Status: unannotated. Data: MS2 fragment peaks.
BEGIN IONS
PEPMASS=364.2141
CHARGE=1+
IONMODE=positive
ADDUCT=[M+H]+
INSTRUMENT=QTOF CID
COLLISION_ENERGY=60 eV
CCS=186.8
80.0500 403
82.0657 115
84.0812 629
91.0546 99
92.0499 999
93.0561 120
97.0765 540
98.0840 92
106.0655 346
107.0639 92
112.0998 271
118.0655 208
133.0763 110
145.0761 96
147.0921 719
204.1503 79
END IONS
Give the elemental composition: C21H25N5O. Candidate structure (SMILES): c1cc(CN2CCN(C(C)c3nc(-c4ccc(C)cc4)no3)CC2)ccn1.
